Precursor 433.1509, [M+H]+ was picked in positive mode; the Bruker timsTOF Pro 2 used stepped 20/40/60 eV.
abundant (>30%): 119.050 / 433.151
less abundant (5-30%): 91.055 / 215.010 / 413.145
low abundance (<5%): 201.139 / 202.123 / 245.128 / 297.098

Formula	C21H22F2N4O2S
Smiles	Cc1ccc(C(=O)N2CCC(NC(=O)c3cc4c(C(F)F)nn(C)c4s3)CC2)cc1
